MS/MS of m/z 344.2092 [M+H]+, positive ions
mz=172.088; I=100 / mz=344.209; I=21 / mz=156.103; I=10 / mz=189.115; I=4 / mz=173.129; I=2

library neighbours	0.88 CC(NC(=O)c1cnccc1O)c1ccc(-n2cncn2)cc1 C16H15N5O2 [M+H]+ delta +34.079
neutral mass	343.2008
formula	C18H25N5O2
fragments	189.115 C10H13N4+; 172.088 C10H10N3+; 156.103 C8H14NO2+
rdbe	9
smiles	Cc1nc(C(NC(=O)CCNC(=O)C(C)(C)C)c2ccccc2)n[nH]1
instrument	Bruker timsTOF Pro 2
collision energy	20 eV
ccs	184.8
